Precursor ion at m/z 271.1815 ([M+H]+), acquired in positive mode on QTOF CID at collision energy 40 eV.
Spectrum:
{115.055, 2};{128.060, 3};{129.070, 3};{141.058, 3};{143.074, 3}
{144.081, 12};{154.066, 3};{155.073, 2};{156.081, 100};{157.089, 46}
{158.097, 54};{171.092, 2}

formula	C17H22N2O
smiles	Cc1ccc2cc(CNC(C)C3CCOC3)ccc2n1
name	[(2-methylquinolin-6-yl)methyl][1-(oxolan-3-yl)ethyl]amine
